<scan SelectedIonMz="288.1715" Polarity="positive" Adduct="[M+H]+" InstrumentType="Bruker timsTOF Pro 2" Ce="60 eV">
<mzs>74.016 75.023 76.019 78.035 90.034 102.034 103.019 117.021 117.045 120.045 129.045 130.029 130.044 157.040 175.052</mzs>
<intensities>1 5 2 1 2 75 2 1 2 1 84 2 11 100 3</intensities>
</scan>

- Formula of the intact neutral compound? C16H21N3O2
- Best-matching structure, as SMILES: CC1CCCN(C(=O)c2cccc3[nH]c(CO)nc23)CC1
- Identify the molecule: [4-(4-methylazepane-1-carbonyl)-1H-1,3-benzodiazol-2-yl]methanol
